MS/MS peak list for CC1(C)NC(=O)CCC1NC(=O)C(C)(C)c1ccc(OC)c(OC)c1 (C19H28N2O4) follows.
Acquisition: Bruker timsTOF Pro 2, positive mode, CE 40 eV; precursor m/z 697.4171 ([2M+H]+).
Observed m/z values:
major (30-100%) at m/z 349.213	179.108.
minor (0-5%) at m/z 126.093	143.119.
CCS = 251.1
